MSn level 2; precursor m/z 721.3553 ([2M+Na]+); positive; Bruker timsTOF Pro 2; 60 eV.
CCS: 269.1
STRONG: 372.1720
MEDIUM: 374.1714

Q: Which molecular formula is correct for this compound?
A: C18H27N3O2S
Q: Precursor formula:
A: C36H54N6NaO4S2+
